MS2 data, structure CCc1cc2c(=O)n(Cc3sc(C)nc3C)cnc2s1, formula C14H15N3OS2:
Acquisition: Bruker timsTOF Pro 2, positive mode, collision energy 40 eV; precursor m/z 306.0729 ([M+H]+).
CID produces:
strong, above 30% of base peak: 126.0377 [C6H8NS+]
medium, 5-30%: 85.0107	128.0333	181.0438 [C8H9N2OS+]
weak, below 5%: 68.0494	163.0332 [C8H7N2S+]	220.0903	306.0722 [C14H16N3OS2+]
CCS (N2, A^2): 173.4
